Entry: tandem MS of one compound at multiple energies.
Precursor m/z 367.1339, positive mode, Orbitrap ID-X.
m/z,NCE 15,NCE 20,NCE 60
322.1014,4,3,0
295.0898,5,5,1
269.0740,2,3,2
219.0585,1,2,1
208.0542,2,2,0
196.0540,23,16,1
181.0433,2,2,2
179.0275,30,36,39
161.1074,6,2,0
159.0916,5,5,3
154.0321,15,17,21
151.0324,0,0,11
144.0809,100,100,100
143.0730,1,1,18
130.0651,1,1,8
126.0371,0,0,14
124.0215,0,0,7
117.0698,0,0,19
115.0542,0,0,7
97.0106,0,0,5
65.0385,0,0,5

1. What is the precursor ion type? [M+H]+
2. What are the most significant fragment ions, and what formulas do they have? 154.0321 C7H8NOS+, 144.0809 C10H10N+, 143.0730 C10H9N+, 126.0371 C6H8NS+
3. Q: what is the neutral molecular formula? C18H18N6OS
4. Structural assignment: c1[nH]c2ccccc2c1CCNC(=O)c1c(-n2cnnn2)sc(C)c1C
